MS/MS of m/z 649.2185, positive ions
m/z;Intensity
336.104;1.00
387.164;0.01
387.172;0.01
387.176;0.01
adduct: [2M+Na]+
neutral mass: 313.1150
formula: C13H14F3N5O
fragments: 336.104 C13H14F3N5NaO+
instrument: Bruker timsTOF Pro 2
collision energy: stepped 20/40/60 eV
ccs: 269.5
